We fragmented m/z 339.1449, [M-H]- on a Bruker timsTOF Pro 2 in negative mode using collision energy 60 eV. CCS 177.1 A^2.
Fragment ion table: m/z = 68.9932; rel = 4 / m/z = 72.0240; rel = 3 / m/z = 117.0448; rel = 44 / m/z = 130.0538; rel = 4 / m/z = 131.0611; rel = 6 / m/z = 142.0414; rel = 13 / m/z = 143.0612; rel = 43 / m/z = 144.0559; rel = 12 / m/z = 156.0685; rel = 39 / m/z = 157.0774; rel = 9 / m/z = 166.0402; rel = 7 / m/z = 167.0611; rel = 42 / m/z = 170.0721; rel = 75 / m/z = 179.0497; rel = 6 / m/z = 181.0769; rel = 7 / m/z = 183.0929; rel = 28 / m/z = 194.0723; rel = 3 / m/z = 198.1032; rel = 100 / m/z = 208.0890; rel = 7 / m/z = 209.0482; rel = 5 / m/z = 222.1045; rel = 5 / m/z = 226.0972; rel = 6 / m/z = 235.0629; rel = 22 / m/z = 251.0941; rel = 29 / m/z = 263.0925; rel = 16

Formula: C16H19F3N4O
Groups: urea, benzene ring, piperidine, imidazole, trifluoromethyl
Name: 2-(1H-1,3-benzodiazol-2-yl)-N-methyl-N-(2,2,2-trifluoroethyl)piperidine-1-carboxamide
Smiles: CN(CC(F)(F)F)C(=O)N1CCCCC1c1nc2ccccc2[nH]1
